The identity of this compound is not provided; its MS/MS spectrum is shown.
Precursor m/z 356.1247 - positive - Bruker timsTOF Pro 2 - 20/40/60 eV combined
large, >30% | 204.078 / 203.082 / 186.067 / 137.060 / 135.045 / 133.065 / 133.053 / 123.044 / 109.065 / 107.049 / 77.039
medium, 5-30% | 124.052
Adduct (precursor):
[M+H]+
Molecular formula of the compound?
C18H17N3O5
Elucidated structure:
COc1ccc(OCC(=O)Nc2nonc2-c2ccc(OC)cc2)cc1
